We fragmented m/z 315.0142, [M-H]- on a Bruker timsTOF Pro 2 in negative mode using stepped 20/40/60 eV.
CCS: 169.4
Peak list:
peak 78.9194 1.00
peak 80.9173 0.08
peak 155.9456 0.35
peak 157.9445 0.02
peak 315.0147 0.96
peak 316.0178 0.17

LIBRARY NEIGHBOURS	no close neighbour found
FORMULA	C15H13BrN2O
SMILES	O=C(Nc1ccc2c(c1)CCC2)c1cncc(Br)c1
NAME	5-bromo-N-(2,3-dihydro-1H-inden-5-yl)pyridine-3-carboxamide
